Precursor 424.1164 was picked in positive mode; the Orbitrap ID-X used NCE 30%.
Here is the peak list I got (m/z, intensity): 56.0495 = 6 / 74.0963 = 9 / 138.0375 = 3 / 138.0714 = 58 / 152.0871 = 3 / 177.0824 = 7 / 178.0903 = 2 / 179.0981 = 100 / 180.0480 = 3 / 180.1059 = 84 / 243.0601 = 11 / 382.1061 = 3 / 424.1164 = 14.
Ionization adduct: [M+H]+. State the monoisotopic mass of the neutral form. 423.1087. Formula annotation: C19H22FN3O3S2. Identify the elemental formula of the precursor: C19H23FN3O3S2+. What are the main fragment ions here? 179.0981 C10H12FN2+; 138.0714 C8H9FN+; 74.0963 C4H12N+. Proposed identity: 1-(2-{[4-(2-FLUOROPHENYL)PIPERAZIN-1-YL]SULFONYL}-4H,5H,6H,7H-THIENO[3,2-C]PYRIDIN-5-YL)ETHAN-1-ONE. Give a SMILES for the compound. CC(=O)N1CCc2sc(S(=O)(=O)N3CCN(c4ccccc4F)CC3)cc2C1.
